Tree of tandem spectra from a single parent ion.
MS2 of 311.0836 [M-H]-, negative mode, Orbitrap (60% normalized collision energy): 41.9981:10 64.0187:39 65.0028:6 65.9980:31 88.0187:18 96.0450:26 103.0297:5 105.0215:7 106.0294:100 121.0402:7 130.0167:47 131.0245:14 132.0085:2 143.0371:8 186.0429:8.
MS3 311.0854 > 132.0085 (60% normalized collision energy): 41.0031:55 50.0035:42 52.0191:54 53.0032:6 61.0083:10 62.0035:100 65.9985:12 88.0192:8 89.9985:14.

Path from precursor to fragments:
C14H13F2N2O4- -(C7H11F2NO2)-> C7H2NO2-
Top-ranked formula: C14H14F2N2O4. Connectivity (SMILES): C=CCC(C)(NC(=O)c1cc2occ(C(=O)O)c2[nH]1)C(F)F.
